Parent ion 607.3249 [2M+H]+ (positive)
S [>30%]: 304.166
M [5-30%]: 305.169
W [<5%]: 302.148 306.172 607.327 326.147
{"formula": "C16H21N3O3", "rdbe": "8", "instrument": "Bruker timsTOF Pro 2", "collision_energy": "20 eV", "ccs": "236.9"}
